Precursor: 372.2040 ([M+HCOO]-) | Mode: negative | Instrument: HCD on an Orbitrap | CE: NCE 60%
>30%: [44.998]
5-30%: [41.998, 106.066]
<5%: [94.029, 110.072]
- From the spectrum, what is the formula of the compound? C18H25N5O
- What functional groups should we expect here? amide, pyridine, piperidine, pyrazole
- Resolved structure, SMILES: CCc1cncc(C(=O)NC2CCCN(c3cc(C)nn3C)C2)c1
